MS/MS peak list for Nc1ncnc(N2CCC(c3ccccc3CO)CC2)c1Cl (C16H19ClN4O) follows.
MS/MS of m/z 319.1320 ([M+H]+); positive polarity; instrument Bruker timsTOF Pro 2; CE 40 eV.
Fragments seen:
91.0549 | 8.6
100.9908 | 13.1
128.0018 | 12.7
129.0707 | 15.1
131.0864 | 25.4
155.0129 | 24.5
156.0330 | 14.2
157.0285 | 52.6
183.0441 | 100.0
319.1325 | 9.6
Ion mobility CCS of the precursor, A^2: 179.5
